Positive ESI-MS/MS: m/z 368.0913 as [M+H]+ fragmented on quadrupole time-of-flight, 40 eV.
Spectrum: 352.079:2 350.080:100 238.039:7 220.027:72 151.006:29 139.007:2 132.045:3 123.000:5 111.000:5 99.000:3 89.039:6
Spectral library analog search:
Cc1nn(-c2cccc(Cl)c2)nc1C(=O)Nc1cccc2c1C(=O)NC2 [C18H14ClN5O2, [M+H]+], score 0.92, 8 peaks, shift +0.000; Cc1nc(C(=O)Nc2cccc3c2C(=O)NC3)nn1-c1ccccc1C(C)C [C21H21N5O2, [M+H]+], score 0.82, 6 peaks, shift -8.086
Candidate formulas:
C18H14ClN5O2 (+1.1 ppm), C17H22NO2PS2 (+2.9 ppm), C13H16F3N3O4S (+7.3 ppm), C19H17N3OS2 (+7.4 ppm), C15H24Cl2NO3P (-8.3 ppm); 128 CHNOPSFCl formulas within 10 ppm
Neutral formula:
C18H14ClN5O2
What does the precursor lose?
H2O (water) to 350.080
Compound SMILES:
Cc1nc(C(=O)Nc2cccc3c2C(=O)NC3)nn1-c1ccc(Cl)cc1
